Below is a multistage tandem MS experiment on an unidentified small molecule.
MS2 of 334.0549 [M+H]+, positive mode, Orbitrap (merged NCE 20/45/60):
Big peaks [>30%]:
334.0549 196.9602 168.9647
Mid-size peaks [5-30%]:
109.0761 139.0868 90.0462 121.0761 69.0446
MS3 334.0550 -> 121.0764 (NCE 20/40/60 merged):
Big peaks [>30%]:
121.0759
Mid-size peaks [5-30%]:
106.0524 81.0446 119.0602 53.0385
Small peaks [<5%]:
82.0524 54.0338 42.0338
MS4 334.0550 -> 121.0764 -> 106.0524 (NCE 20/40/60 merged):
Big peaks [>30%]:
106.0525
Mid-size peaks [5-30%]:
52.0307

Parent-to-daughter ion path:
C15H17BrN3O+ -(C8H8BrNO)-> C7H9N2+ -(CH3)-> C6H6N2+
formula	C15H16BrN3O
smiles	Cc1c(Br)cccc1C(=O)N1CC(Cn2ccnc2)C1
